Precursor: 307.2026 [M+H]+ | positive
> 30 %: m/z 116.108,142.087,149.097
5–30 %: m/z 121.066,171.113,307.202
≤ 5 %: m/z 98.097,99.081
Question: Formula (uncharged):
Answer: C17H26N2O3
Question: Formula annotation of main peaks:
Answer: 171.113 C8H15N2O2+; 149.097 C10H13O+; 142.087 C7H12NO2+; 121.066 C8H9O+; 116.108 C6H14NO+
Question: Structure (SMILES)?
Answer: c1(CNC(=O)N2CCCC2(C)CO)ccc(OCC)c(C)c1
Question: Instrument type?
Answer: Bruker timsTOF Pro 2
Question: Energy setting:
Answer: 20 eV
Question: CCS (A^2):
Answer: 183.5
